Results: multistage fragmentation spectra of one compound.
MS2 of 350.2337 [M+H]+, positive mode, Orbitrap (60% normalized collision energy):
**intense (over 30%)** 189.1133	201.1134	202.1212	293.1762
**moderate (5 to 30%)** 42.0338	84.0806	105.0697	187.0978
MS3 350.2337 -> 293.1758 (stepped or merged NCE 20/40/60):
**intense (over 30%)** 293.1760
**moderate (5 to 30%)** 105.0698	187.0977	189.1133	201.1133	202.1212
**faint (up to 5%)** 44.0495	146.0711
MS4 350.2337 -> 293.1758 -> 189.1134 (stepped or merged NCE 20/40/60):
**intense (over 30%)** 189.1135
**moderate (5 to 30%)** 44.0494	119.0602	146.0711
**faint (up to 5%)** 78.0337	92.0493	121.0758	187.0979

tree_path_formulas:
C21H28N5+ -(C3H7N)-> C18H21N4+ -(C8H8)-> C10H13N4+
Best-fit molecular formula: C21H27N5. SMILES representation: Cc1c(C)n(CCc2ccccc2)c2ncnc(N3CCN(C)CC3)c12.
